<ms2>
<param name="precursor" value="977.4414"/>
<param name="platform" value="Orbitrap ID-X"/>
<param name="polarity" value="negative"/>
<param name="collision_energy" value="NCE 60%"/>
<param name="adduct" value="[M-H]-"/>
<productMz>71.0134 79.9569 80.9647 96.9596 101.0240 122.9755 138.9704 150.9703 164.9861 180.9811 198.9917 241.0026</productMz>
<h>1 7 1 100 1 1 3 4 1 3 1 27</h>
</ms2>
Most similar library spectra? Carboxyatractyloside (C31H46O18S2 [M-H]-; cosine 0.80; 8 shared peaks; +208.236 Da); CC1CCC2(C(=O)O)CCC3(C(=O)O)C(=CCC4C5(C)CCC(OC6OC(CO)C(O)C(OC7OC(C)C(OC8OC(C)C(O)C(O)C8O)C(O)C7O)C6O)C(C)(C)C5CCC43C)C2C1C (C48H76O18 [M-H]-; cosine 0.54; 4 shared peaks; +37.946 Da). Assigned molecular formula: C46H74O20S. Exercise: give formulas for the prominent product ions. 241.0026 C6H9O8S-; 150.9703 C3H3O5S-; 96.9596 HO4S-; 79.9569 O3S-. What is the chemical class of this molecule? Lipids and lipid-like molecules / Prenol lipids. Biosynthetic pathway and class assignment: Terpenoids; Triterpenoids. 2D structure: CC(C)=CC1COC23CC4(CO2)C(CCC2C5(C)CCC(OC6OCC(O)C(OC7OC(COS(=O)(=O)O)C(O)C(O)C7O)C6OC6OC(CO)C(O)C6O)C(C)(C)C5CCC24C)C3C1(C)O. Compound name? Bacopaside I. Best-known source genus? Bacopa.
